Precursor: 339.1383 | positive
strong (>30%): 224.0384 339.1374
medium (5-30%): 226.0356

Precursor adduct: [M+H]+. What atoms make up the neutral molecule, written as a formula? C16H22N2O4S. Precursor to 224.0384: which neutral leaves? C6H13NO. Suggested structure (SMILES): CC1CN(C(=O)c2ccc(N3CCCS3(=O)=O)cc2)CC(C)O1. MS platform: Bruker timsTOF Pro 2. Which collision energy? 20 eV. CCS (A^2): 183.4.
